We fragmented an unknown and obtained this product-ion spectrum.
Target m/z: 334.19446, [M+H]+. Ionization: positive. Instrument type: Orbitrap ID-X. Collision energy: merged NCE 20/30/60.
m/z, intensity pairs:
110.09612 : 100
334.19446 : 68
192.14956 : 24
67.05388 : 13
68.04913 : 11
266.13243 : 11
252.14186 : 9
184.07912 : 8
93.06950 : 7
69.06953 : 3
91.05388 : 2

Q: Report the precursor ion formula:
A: C18H28N3OS+
Q: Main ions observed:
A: 266.13243 C13H20N3OS+, 252.14186 C14H22NOS+, 192.14956 C11H18N3+, 184.07912 C9H14NOS+, 110.09612 C7H12N+, 93.06950 C7H9+, 68.04913 C4H6N+, 67.05388 C5H7+
Q: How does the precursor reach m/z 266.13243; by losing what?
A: C5H8
Q: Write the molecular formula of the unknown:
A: C18H27N3OS
Q: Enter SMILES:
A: Cc1cnn(C2CC3CCC(C2)N3C(=O)CSC2CCCC2)c1
